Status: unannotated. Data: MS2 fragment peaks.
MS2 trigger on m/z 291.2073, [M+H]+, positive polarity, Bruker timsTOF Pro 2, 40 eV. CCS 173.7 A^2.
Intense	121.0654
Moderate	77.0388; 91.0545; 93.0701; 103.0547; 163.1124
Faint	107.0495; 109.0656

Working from [M+H]+: M = 291.2073 - 1.0073 = 290.2000 Da.
A 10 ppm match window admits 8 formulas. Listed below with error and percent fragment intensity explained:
C10H26N8S -0.3 ppm, 7%
C17H26N2O2 +2.1 ppm, 100%
C15H31O3P -3.6 ppm, 0%
C12H27ClN6 +5.0 ppm, 6%
C10H23FN8O +7.4 ppm, 14%
With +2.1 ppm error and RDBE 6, C17H26N2O2 fits the fragments better than the alternatives.
The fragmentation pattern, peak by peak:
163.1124 C11H15O+, loss of C6H12N2O
121.0654 C8H9O+, loss of C9H18N2O
103.0547 C8H7+, loss of C9H20N2O2
93.0701 C7H9+, loss of C10H18N2O2
91.0545 C7H7+, loss of C10H20N2O2; benzyl/tropylium
Rough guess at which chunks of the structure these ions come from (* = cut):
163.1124 *CCc1cccc(OCCC)c1
103.0547 *CCc1cccc(*)c1
93.0701 *Cc1cccc(*)c1
91.0545 *Cc1cccc(*)c1
Everything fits CCCOc1cccc(CCNC(=O)NC2CC(C)C2)c1, a C17H26N2O2 molecule.
